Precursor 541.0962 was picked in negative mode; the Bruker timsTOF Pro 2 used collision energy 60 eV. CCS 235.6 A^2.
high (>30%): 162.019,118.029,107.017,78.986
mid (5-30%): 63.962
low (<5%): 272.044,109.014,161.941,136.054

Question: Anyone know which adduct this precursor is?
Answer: [2M-H]-
Question: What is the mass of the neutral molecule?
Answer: 271.0514
Question: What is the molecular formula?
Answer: C11H13NO5S
Question: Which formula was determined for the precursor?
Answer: C22H25N2O10S2-
Question: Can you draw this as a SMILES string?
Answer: CC(C(=O)Nc1cccc(C(=O)O)c1)S(C)(=O)=O
